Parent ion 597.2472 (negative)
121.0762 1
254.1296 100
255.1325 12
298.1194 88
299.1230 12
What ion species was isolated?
[2M-H]-
What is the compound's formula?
C16H17N3O3
Substructures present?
carboxylic acid; amide; benzene ring; pyrazole
Structure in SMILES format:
O=C(O)Cc1cccc(NC(=O)c2cnn3c2CCCC3)c1
Library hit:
2-(3-{4H,5H,6H,7H-pyrazolo[1,5-a]pyridine-3-amido}phenyl)acetic acid
Which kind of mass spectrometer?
Bruker timsTOF Pro 2
Collision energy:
20 eV
Collision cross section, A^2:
231.7
